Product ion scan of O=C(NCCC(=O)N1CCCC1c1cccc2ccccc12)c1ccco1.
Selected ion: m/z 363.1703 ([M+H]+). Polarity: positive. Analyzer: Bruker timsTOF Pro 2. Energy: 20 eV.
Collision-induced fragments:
HIGH [over 30%]: 166.0510 / 363.1713 / 198.1283
MID [5 to 30%]: 181.1022 / 124.0403 / 252.1391
LOW [up to 5%]: 95.0138
CCS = 189.0
